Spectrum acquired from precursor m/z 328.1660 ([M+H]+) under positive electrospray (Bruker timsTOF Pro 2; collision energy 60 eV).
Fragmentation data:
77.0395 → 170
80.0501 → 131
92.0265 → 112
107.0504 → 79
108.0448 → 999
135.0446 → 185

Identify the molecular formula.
C18H21N3O3
What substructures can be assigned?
amide, methoxy, benzene ring, piperazine
Canonical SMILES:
COc1ccc(C(=O)N2CCN(C(=O)c3ccn(C)c3)CC2)cc1
Which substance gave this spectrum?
1-(4-methoxybenzoyl)-4-(1-methyl-1H-pyrrole-3-carbonyl)piperazine
